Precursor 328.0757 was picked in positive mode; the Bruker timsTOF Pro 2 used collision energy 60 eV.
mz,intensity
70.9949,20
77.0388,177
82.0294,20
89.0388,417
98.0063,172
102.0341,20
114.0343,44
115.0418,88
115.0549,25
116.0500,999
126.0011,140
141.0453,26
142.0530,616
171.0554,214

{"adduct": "[M+H]+", "formula": "C16H13N3O3S", "smiles": "COC(=O)c1cc(C(=O)Nc2ccsc2)n(-c2ccccc2)n1"}
